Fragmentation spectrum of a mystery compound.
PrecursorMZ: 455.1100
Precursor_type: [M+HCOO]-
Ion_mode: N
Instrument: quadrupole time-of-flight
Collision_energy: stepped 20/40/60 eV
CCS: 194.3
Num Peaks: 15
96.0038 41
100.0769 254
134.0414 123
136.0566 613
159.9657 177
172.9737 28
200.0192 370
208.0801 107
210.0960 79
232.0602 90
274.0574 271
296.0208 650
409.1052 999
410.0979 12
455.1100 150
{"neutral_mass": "410.1134", "precursor_ion": "C20H24FN2O5S2-", "fragments": "409.1052 C19H22FN2O3S2-; 274.0574 C11H16NO3S2-; 208.0801 C11H14NOS-; 200.0192 C8H7FNO2S-; 159.9657 C5H4O2S2-; 136.0566 C8H7FN-; 134.0414 C8H5FN-; 100.0769 C5H10NO-", "neutral_losses": "CH2O2 (formic acid from the adduct) to 409.1052", "formula": "C19H23FN2O3S2", "rdbe": "9", "groups": "amide, aniline nitrogen, sulfonamide, benzene ring, thiophene, aryl fluoride", "smiles": "CC(C)(C)C(=O)NCCc1ccc(S(=O)(=O)N2CCc3cc(F)ccc32)s1"}
